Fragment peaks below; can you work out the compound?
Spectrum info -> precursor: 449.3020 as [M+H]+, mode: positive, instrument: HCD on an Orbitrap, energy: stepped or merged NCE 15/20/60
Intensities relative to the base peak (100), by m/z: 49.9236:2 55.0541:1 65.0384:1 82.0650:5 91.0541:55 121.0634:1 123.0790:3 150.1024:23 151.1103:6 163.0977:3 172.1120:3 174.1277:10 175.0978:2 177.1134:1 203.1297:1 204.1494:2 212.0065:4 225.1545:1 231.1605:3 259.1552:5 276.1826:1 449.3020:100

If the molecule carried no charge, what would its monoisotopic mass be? 448.2951
Composition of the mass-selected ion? C26H37N6O+
Interpreted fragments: 174.1277 C12H16N+; 150.1024 C8H12N3+; 91.0541 C7H7+
Interpret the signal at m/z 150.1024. C8H12N3+
Mass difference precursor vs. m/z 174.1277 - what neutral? C14H21N5O
Identify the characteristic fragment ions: 91.0541 = benzyl/tropylium
Give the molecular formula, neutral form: C26H36N6O
Anyone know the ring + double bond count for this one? 12
What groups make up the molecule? amide; tertiary amine; aniline nitrogen; benzene ring; piperidine; pyrrolidine; pyrimidine
Which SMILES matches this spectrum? O=C(NC1CCN(Cc2ccccc2)CC1)C1CCN(c2cncnc2N2CCCC2)CC1
What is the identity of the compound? N-(1-BENZYLPIPERIDIN-4-YL)-1-[4-(PYRROLIDIN-1-YL)PYRIMIDIN-5-YL]PIPERIDINE-4-CARBOXAMIDE
